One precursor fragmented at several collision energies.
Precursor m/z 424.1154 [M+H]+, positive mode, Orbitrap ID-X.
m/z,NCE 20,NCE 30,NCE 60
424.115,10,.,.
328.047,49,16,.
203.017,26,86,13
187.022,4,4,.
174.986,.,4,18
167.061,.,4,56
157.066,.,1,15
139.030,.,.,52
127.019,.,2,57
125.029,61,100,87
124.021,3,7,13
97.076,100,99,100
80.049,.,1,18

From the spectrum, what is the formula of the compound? C19H22FN3O3S2. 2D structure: CCOc1ccc(S(=O)(=O)NCC(c2ccsc2)n2nc(C)cc2C)cc1F.
